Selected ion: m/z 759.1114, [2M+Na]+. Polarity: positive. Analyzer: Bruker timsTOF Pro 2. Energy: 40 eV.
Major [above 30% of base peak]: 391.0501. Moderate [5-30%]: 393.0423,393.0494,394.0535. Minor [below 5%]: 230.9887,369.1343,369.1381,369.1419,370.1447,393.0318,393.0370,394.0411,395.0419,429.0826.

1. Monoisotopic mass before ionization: 368.0598
2. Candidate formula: C16H17ClN2O4S
